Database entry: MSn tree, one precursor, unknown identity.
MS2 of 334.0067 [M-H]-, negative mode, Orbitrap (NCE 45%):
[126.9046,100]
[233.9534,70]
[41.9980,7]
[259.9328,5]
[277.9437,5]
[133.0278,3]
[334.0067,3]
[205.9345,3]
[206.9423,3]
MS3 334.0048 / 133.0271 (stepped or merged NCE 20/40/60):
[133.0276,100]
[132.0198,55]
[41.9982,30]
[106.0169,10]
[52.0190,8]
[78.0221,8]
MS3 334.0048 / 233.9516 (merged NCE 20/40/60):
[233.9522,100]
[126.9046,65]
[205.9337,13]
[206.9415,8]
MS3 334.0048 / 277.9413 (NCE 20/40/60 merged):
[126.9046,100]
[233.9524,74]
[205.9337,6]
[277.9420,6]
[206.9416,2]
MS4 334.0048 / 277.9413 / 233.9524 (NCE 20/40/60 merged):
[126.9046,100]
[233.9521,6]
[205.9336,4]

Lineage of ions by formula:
C10H13IN3O2-, minus C4H10IO gives C6H3N3O-
C10H13IN3O2-, minus C5H8O2 gives C5H5IN3-
C10H13IN3O2-, minus C4H8 gives C6H5IN3O2-, minus CO2 gives C5H5IN3-
formula	C10H14IN3O2
smiles	CC(C)(C)OC(=O)N1Cc2[nH]nc(I)c2C1
